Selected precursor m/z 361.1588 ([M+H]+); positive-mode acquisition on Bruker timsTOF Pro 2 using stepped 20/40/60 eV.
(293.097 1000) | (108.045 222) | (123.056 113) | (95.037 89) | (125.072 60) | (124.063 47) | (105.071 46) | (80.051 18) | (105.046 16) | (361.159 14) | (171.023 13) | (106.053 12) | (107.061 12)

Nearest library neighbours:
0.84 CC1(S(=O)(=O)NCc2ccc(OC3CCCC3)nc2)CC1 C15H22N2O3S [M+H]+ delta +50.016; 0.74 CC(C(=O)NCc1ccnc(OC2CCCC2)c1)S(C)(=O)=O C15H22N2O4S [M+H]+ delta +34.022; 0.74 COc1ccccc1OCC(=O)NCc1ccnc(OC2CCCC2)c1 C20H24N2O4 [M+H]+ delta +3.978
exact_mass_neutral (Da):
360.1508
Elemental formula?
C19H24N2O3S
Give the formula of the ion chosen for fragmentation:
C19H25N2O3S+
Neutral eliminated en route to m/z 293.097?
C5H8
Total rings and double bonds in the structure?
9
Candidate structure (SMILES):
c1(CCS(=O)(=O)NCc2ccc(OC3CCCC3)nc2)ccccc1
